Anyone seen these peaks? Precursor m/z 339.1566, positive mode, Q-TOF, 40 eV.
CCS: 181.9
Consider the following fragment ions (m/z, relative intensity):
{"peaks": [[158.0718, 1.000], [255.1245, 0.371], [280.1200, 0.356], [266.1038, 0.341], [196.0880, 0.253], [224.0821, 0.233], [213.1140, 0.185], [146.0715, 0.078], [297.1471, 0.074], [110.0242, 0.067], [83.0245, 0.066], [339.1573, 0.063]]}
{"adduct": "[M+H]+", "formula": "C17H18N6O2", "precursor_ion": "C17H19N6O2+", "fragments": "280.1200 C15H14N5O+; 255.1245 C14H15N4O+; 158.0718 C9H8N3+", "smiles": "CC(=O)NC1(c2nc(C)no2)CCN(c2ccnc3ccncc23)C1"}
